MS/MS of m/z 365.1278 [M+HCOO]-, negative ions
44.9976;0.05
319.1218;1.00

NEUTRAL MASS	320.1292
FORMULA	C17H21ClN2O2
FRAGMENTS	319.1218 C17H20ClN2O2-
GROUPS	amide, benzene ring, aryl chloride
SMILES	N(C(=O)C1CC1)c1ccc(Cl)c(C(=O)NC2CCCCC2)c1
INSTRUMENT	Orbitrap ID-X
COLLISION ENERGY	15% (normalized)
